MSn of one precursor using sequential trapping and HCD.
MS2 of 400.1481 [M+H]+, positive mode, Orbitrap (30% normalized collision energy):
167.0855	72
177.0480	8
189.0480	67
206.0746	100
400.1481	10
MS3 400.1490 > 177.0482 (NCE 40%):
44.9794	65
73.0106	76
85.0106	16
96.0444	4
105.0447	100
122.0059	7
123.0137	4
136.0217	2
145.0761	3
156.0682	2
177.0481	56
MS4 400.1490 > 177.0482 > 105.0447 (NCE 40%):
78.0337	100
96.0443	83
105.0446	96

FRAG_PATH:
C24H22N3OS+ -(C15H13NO)-> C9H9N2S+
Molecular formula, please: C24H21N3OS. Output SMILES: O=C(NCCc1csc(-c2ccccn2)n1)C(c1ccccc1)c1ccccc1.
